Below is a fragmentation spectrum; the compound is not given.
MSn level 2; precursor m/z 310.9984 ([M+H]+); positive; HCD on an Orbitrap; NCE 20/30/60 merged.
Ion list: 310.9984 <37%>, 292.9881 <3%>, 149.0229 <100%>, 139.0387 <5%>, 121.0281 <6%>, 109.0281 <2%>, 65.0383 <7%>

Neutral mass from [M+H]+: 310.9984 - 1.0073 = 309.9911 Da.
Neutral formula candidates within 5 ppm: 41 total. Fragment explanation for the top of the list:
C13H8Cl2N2O3 -0.2 ppm, 100%
C9H11O8PS -0.3 ppm, 100%
C10H11ClO7S -0.9 ppm, 100%
Fragment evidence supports C13H8Cl2N2O3 and C9H11O8PS equally; accepted formula C13H8Cl2N2O3 at -0.2 ppm with RDBE 10.
How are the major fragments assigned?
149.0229 C8H5O3+, loss of C5H4Cl2N2
121.0281 C7H5O2+, loss of C6H4Cl2N2O
65.0383 C5H5+, loss of C8H4Cl2N2O3
Output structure O=C(Nc1ncc(Cl)cc1Cl)c1ccc2c(c1)OCO2, formula C13H8Cl2N2O3.
